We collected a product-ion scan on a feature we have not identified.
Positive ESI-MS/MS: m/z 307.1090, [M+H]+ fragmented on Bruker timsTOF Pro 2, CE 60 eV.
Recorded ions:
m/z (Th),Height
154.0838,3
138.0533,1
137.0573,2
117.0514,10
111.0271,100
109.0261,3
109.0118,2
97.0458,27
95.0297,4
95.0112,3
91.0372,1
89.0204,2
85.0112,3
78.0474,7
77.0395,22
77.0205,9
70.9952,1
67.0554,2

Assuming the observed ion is [M+H]+, M is 307.1090 - 1.0073 = 306.1017 Da.
There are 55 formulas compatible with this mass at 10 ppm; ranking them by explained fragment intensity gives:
C13H17F3N2OS +1.2 ppm, 100%
C8H15FN8O2S -1.8 ppm, 100%
C8H12F2N8O3 +5.5 ppm, 99%
C12H16F2N2O5 -3.3 ppm, 98%
The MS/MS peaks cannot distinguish C13H17F3N2OS from C8H15FN8O2S. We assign C13H17F3N2OS (+1.2 ppm error, RDBE 5).
Observed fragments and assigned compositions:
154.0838 C6H11F3N+, loss of C7H7NOS
117.0514 C6H7F2+, loss of C7H11FN2OS
77.0205 C3H3F2+, loss of C10H15FN2OS
This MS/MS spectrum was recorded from CC(NC(=O)N1CCCC(C(F)(F)F)C1)c1cccs1, which has the formula C13H17F3N2OS.
